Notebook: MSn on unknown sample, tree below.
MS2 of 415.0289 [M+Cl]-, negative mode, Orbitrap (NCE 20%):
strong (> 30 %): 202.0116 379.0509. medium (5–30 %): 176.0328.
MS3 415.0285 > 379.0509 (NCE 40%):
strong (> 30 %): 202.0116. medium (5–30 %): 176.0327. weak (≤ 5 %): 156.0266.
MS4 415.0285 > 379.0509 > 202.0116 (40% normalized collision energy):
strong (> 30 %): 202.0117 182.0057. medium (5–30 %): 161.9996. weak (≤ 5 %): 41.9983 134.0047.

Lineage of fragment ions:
C15H10ClF6N2O3- -(ClH)-> C15H9F6N2O3- -(C7H6F3NO)-> C8H3F3NO2-
formula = C15H10F6N2O3
smiles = O=C(Nc1cc(C(F)(F)F)ccc1O)Nc1cc(C(F)(F)F)ccc1O
